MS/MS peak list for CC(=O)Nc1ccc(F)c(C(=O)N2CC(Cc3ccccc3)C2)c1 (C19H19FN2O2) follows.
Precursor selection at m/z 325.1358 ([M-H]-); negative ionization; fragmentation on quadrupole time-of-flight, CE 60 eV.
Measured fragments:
90.0354 <127> <C6H4N->
110.0411 <169> <C6H5FN->
135.0357 <125> <C7H4FN2->
136.0202 <415> <C7H3FNO->
145.0407 <999> <C8H5N2O->
151.0437 <168> <C8H6FNO->
163.0311 <218> <C8H4FN2O->
190.0182 <180> <C9H3FN2O2->
